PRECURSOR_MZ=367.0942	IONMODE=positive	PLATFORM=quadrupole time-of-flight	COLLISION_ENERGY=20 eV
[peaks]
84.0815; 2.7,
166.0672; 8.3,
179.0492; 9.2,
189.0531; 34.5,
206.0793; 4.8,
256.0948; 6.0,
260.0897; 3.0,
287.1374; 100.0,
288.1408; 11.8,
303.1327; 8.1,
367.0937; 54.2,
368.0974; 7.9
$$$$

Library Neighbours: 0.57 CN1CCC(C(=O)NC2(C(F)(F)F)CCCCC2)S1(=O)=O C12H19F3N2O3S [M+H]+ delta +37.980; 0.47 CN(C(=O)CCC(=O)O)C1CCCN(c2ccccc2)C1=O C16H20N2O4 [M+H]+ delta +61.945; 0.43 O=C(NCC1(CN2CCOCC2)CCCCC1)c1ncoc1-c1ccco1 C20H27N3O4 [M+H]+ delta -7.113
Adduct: [M+H]+
Formula: C14H17F3N2O4S
Smiles: CN1CCC(C(=O)NCCc2ccccc2OC(F)(F)F)S1(=O)=O
